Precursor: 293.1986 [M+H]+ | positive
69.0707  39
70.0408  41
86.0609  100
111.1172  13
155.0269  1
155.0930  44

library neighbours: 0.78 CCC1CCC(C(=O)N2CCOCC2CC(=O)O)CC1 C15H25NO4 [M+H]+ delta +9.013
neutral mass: 292.1899
formula: C15H24N4O2
fragments: 155.0930 C6H11N4O+; 111.1172 C8H15+; 86.0609 C4H8NO+; 70.0408 C2H4N3+; 69.0707 C5H9+
smiles: O=C(C1CCCCCCC1)N1CCOCC1c1nc[nH]n1
instrument: Bruker timsTOF Pro 2
collision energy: 40 eV
